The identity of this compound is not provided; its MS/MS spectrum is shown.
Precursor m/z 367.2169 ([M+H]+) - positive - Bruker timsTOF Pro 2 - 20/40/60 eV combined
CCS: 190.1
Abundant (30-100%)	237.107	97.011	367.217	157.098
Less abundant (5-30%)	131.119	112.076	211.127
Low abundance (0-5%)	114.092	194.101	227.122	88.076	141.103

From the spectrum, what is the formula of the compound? C18H30N4O2S
Which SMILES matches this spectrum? CN1CCOC(CNC(=O)NCC2CCN(Cc3cccs3)CC2)C1
